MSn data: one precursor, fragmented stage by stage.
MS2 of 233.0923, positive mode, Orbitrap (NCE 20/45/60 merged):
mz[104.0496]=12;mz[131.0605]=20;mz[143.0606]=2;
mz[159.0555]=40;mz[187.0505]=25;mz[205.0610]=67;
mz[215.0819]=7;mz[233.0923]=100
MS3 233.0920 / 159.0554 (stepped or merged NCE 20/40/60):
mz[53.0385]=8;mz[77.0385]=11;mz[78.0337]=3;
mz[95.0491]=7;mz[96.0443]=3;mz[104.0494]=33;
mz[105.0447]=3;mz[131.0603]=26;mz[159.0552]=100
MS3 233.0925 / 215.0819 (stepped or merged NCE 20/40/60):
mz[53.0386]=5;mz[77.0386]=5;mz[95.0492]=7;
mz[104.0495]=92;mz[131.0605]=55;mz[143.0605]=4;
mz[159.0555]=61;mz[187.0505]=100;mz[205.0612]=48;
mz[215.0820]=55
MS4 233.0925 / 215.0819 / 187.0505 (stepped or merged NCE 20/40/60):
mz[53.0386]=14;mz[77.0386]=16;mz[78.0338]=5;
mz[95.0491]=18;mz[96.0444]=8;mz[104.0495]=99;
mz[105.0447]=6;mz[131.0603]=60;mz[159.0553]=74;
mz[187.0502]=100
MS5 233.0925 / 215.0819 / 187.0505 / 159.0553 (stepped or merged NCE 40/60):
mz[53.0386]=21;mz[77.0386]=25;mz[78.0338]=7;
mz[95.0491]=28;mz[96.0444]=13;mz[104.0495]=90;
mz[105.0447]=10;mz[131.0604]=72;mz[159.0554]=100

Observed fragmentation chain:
C12H13N2O3+, minus C3H6O2 gives C9H7N2O+
C12H13N2O3+, minus H2O gives C12H11N2O2+, minus C2H4 gives C10H7N2O2+, minus CO gives C9H7N2O+
ADDUCT: [M+H]+
FORMULA: C12H12N2O3
CLASS: Naphthyridines
SMILES: CCn1cc(C(=O)O)c(=O)c2ccc(C)nc21
NAME: nalidixic acid
